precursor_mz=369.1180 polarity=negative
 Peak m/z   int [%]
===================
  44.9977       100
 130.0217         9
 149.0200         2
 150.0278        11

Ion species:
[M+HCOO]-
Give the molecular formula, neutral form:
C15H15F3N4O
Predicted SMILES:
Nc1cn(Cc2ccc(C(=O)NC3CC3)cc2)nc1C(F)(F)F
Instrument:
Orbitrap ID-X
Energy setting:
60% (normalized)
